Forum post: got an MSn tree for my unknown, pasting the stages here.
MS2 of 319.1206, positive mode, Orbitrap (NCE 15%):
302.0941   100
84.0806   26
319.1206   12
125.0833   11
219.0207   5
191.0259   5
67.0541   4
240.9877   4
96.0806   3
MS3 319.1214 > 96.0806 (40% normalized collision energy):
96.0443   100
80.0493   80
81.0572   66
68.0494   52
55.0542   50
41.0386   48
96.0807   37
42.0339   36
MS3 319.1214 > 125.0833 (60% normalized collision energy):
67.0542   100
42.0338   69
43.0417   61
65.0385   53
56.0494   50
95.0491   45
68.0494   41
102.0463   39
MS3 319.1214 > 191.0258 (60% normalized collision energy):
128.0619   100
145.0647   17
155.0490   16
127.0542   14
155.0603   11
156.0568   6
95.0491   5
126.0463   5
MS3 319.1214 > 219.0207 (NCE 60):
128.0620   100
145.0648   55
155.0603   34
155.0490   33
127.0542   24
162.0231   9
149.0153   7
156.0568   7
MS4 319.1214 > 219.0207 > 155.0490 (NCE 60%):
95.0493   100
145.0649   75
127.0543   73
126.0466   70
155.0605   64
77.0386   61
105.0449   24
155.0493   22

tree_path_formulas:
C17H20ClN2O2+ -(C11H10ClNO2)-> C6H10N+
C17H20ClN2O2+ -(C10H9ClNO)-> C7H11NO+
C17H20ClN2O2+ -(C6H12N2O)-> C11H8ClO+
C17H20ClN2O2+ -(C5H12N2)-> C12H8ClO2+ -(CHClO)-> C11H7O+
Adduct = [M+H]+
Formula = C17H19ClN2O2
Name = N-(2-amino-2-cyclopropylethyl)-2-[(4-chloronaphthalen-1-yl)oxy]acetamide
Smiles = NC(CNC(=O)COc1ccc(Cl)c2ccccc12)C1CC1
